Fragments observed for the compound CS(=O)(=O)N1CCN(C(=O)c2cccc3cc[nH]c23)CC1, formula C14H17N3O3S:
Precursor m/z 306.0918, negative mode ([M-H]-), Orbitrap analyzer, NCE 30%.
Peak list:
78.9854 (4); 93.9963 (20); 159.0557 (9); 185.0714 (79); 228.1136 (100); 306.0912 (5)
